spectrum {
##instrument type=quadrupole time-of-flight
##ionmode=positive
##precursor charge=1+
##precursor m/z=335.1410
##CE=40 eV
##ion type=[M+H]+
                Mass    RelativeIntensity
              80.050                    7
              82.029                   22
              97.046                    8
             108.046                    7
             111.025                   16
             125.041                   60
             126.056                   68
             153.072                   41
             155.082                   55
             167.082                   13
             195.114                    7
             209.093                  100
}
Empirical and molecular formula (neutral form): C17H19FN2O4
Anyone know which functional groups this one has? amide; alcohol; benzene ring; aryl fluoride
Structure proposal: CCC(Oc1ccccc1F)C(=O)N1CC(c2cc(CO)on2)C1
